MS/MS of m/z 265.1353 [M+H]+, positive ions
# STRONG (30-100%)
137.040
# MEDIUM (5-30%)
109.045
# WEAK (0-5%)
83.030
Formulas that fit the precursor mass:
C14H17FN2O2 (+2.3 ppm), C12H22FO3P (-3.9 ppm), C17H16N2O (+6.7 ppm), C9H17F5N2O (+7.3 ppm), C9H20N4O3S (+9.1 ppm); 13 CHNOPSFCl formulas within 10 ppm
Elemental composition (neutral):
C14H17FN2O2
Which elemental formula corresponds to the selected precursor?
C14H18FN2O2+
Can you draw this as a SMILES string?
N1(C(=O)c2cc(C)ccc2F)CCCC(C(N)=O)C1
MS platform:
Bruker timsTOF Pro 2
CE:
40 eV
Collision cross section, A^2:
156.6
